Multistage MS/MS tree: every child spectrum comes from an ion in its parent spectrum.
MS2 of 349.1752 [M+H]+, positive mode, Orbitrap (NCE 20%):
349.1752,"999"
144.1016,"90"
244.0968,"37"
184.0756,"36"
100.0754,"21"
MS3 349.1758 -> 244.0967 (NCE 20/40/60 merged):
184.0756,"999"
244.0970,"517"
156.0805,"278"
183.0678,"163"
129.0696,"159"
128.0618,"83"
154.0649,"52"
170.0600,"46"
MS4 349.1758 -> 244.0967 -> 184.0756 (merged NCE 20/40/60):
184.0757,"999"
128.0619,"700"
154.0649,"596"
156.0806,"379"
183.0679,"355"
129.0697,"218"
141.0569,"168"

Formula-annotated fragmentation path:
C18H25N2O5+ -(C4H11NO2)-> C14H14NO3+ -(C2H4O2)-> C12H10NO+
{"formula": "C18H24N2O5", "smiles": "COC(=O)Cc1c[nH]c2ccc(OCC(O)CN3CCOCC3)cc12"}
